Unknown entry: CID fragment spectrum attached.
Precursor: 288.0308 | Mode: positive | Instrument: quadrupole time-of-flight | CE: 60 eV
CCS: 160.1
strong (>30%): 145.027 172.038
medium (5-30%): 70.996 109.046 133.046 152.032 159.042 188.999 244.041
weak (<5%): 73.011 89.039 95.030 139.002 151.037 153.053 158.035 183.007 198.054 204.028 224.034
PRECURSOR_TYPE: [M+H]+. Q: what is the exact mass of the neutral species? 287.0228. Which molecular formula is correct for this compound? C12H8F3NO2S. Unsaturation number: 8. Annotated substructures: carboxylic acid; benzene ring; thiazole; trifluoromethyl. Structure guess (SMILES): Cc1nc(-c2ccc(C(F)(F)F)cc2)sc1C(=O)O.
